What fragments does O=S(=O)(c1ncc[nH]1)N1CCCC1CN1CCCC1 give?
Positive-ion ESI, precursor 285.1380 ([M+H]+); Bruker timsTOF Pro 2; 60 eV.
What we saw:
(68.050 7), (69.045 4), (80.050 4), (82.065 50), (83.073 17), (84.081 100), (95.061 6), (96.081 7), (97.089 11), (99.001 9)
(108.081 3), (110.097 18), (114.996 9), (124.112 4), (130.991 21), (160.018 6)
